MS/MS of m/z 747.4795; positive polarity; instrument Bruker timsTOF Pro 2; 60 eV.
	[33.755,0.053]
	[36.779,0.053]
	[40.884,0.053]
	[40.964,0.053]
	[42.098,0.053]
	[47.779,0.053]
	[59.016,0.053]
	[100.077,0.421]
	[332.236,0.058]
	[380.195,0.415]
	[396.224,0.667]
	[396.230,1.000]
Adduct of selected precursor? [2M+H]+
State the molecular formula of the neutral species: C21H31N3O3
Ion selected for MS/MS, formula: C42H63N6O6+
Label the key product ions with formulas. 100.077 C5H10NO+
Structure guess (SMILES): CCCN(C(=O)C1COCCN1C)C1CCN(C(=O)c2ccccc2)CC1
